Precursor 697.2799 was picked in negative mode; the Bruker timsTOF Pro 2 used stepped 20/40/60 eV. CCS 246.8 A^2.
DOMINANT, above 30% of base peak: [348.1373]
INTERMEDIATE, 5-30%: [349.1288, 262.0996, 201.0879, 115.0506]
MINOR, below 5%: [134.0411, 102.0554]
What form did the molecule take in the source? [2M-H]-
Which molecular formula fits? C17H20FN3O4
Please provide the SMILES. CC(=O)NC(Cc1c[nH]c2cc(F)ccc12)C(=O)NCC(C)C(=O)O
